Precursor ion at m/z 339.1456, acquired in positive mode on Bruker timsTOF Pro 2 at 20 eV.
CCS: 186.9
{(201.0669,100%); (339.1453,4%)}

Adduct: [M+H]+
Neutral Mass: 338.1379
Candidate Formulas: C18H18N4O3 (+1.3 ppm), C14H23FO8 (+1.9 ppm), C18H26O2S2 (+2.7 ppm); 56 CHNOPSFCl formulas within 10 ppm
Formula: C18H18N4O3
Fragments: 201.0669 C11H9N2O2+
Groups: amide, benzene ring, pyridine, imidazole
Smiles: CN(Cc1cccc(=O)[nH]1)C(=O)c1ccc2c(c1)[nH]c(=O)n2C1CC1
